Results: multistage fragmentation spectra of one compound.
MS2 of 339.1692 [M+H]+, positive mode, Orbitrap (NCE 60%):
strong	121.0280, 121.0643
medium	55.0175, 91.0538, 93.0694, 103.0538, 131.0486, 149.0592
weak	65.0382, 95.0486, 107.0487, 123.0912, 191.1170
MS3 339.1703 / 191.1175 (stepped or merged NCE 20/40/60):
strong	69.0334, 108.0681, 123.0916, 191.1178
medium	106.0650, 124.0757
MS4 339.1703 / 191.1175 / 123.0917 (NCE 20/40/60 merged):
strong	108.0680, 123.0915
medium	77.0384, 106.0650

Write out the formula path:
C20H23N2O3+, minus C9H8O2 gives C11H15N2O+, minus C4H4O gives C7H11N2+
- What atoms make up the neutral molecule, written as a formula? C20H22N2O3
- Assigned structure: CCOc1ccccc1C(=O)Nc1cccc(NC(=O)C2CC2)c1C
